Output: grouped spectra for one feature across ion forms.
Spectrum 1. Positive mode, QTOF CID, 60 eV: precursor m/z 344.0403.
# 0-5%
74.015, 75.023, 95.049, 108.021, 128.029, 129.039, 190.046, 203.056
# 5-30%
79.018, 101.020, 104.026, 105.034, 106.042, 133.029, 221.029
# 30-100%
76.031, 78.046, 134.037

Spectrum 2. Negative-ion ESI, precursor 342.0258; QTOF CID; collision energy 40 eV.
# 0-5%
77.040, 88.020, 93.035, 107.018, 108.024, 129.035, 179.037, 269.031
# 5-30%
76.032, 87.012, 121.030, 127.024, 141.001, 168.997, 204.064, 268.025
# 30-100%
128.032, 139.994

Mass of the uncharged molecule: 343.0330 from 344.0403 as [M+H]+, 343.0331 from 342.0258 as [M-H]-.
What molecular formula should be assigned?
C14H11F2NO5S
Formula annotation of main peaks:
from the [M-H]- precursor, 141.001 C6H5O2S-; 139.994 C6H4O2S-; 128.032 C6H4F2N-; 121.030 C7H5O2-; 76.032 C6H4-
Structure, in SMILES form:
COc1ccc(S(=O)(=O)Nc2ccc(F)c(F)c2)cc1C(=O)O
